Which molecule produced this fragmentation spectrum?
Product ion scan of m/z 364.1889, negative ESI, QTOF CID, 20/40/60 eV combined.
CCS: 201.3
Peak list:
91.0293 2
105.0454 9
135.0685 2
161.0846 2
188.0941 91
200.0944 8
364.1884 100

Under [M-H]-, neutral M equals 364.1889 + 1.0073 = 365.1962 Da.
41 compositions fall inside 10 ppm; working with C19H23N7O (-0.6 ppm; RDBE 12).
Peak-by-peak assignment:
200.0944 C10H10N5-, loss of C9H12N2O
188.0941 C9H10N5-, loss of C10H12N2O
105.0454 C6H5N2-, loss of C13H17N5O
The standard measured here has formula C19H23N7O and structure CCc1nnc(C2CN(C(=O)c3cccc(N(C)C)c3)Cc3c[nH]nc32)[nH]1.
